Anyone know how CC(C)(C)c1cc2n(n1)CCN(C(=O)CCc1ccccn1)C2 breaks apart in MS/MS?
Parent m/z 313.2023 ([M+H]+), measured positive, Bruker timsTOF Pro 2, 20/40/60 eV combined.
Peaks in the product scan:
134.0610=100
106.0658=53
78.0340=9
313.2026=8
CCS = 187.1
